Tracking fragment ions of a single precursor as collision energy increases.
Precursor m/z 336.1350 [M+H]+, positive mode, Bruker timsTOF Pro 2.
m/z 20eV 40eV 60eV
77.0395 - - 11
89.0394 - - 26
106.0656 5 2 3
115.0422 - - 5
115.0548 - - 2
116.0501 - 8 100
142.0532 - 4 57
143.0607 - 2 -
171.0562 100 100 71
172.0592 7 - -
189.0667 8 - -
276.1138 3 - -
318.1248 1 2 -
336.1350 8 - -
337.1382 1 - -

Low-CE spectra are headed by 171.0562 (C10H7N2O+); high-CE spectra are headed by 116.0501 (C8H6N+).
1. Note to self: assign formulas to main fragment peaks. 171.0562 C10H7N2O+, 142.0532 C9H6N2+, 116.0501 C8H6N+, 89.0394 C7H5+, 77.0395 C6H5+
2. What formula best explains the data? C19H17N3O3
3. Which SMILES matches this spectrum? O=C(O)CCc1ccc(NC(=O)c2ccn(-c3ccccc3)n2)cc1
4. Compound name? 3-[4-(1-phenyl-1H-pyrazole-3-amido)phenyl]propanoic acid
